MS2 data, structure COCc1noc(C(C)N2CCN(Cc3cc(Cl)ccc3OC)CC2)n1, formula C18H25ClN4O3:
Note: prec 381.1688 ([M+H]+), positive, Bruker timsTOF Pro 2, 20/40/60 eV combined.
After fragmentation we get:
mz_array = np.array([89.0391, 91.0548, 112.1002, 125.0160, 127.0318, 155.0268, 267.1275, 381.1701])
intensity_array = np.array([3, 3, 4, 37, 5, 52, 100, 22])
annotation = ["C7H5+", "C7H7+", "C6H12N2+", "C7H6Cl+", "C7H8Cl+", "C8H8ClO+", "C14H20ClN2O+", "C18H26ClN4O3+"]
Collision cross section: 189.7
